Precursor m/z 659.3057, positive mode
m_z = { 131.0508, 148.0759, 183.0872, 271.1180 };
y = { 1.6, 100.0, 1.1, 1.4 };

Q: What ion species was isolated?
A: [2M+H]+
Q: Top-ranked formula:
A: C16H19N5O3
Q: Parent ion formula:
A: C32H39N10O6+
Q: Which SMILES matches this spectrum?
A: CNC(=O)Cn1cc(NC(=O)C2NCCOc3ccccc32)cn1
Q: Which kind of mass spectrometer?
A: Bruker timsTOF Pro 2
Q: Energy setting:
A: 60 eV
Q: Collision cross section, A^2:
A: 244.9
